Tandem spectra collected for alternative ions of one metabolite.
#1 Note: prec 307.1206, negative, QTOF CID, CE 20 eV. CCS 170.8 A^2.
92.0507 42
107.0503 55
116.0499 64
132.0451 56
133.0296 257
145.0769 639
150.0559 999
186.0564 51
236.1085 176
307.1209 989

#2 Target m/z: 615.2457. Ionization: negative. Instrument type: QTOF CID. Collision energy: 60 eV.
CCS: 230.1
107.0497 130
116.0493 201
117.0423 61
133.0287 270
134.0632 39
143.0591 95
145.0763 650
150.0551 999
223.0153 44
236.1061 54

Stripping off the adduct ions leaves 308.1279 from 307.1206 as [M-H]-, 308.1265 from 615.2457 as [2M-H]-.
1. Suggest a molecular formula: C17H16N4O2
2. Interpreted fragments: from the [M-H]- precursor, 150.0559 C8H8NO2-; 133.0296 C8H5O2-; 132.0451 C8H6NO-; 116.0499 C8H6N-; 107.0503 C7H7O-
3. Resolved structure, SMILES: O=C(Cc1ccccc1O)NCc1cn(-c2ccccc2)nn1
4. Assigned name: 2-(2-hydroxyphenyl)-N-[(1-phenyl-1H-1,2,3-triazol-4-yl)methyl]acetamide
